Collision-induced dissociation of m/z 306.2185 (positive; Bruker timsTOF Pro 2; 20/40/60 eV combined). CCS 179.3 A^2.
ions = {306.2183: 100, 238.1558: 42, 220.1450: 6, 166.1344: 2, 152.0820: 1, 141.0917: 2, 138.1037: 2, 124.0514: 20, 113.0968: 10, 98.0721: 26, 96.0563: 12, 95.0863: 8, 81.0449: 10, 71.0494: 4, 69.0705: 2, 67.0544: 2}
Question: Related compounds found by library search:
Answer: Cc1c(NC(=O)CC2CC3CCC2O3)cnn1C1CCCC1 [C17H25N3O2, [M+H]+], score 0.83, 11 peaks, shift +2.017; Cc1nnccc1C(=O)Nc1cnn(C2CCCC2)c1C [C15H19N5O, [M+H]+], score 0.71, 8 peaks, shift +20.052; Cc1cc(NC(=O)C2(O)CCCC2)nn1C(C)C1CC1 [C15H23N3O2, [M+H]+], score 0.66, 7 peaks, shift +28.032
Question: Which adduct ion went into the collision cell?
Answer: [M+H]+
Question: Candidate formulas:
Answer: C10H27N9S (+0.7 ppm), C17H27N3O2 (+2.9 ppm), C16H32ClNO2 (-3.1 ppm), C14H31N3O2S (-8.1 ppm); 9 CHNOPSFCl formulas within 10 ppm
Question: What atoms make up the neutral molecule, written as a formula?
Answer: C17H27N3O2
Question: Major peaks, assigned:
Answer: 238.1558 C12H20N3O2+; 124.0514 C5H6N3O+; 98.0721 C4H8N3+
Question: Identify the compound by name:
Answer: N-(1-cyclopentyl-5-methyl-1H-pyrazol-4-yl)-2-ethyloxane-3-carboxamide
Question: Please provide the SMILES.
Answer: CCC1OCCCC1C(=O)Nc1cnn(C2CCCC2)c1C
